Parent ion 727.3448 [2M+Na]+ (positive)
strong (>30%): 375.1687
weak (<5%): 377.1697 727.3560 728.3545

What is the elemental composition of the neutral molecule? C21H24N2O3
PRECURSOR_FORMULA: C42H48N4NaO6+
Main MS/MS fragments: 375.1687 C21H24N2NaO3+
Rings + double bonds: 11
Instrument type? Bruker timsTOF Pro 2
CE: 20/40/60 eV combined
Collision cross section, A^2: 280.3
